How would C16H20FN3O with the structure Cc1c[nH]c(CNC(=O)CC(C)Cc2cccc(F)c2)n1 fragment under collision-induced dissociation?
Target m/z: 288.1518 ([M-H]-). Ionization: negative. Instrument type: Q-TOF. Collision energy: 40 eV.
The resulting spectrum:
- +++ (> 30 %): 109.0458 [C7H6F-] / 110.0719 [C5H8N3-]
- ++ (5–30 %): 81.0458 [C4H5N2-] / 84.0449 [C4H6NO-] / 93.0454 [C5H5N2-] / 194.0982 [C11H13FNO-]
CCS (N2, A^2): 172.4
